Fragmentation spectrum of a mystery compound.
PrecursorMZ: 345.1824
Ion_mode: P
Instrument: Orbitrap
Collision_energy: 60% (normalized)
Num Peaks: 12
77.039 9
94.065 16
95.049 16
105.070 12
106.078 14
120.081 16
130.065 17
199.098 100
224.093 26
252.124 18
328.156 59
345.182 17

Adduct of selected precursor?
[M+H]+
Monoisotopic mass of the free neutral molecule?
344.1749
What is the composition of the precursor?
C20H21N6+
The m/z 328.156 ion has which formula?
C20H18N5+
Losses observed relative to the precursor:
H3N (ammonia) to 328.156
Which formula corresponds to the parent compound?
C20H20N6
Structure, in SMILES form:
c1(Nc2ccc(C)c(C)c2)nc(Nc2ccccc2)c2cnn(C)c2n1
